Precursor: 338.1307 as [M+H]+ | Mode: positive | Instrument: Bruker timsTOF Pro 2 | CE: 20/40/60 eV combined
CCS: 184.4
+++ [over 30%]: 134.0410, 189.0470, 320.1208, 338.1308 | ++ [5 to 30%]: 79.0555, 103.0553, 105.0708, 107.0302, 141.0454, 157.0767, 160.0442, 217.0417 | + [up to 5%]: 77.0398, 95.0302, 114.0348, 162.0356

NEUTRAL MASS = 337.1227
FORMULA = C19H16FN3O2
RDBE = 13
SMILES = CCc1ccc(NC(=O)c2nn(-c3ccc(F)cc3)ccc2=O)cc1
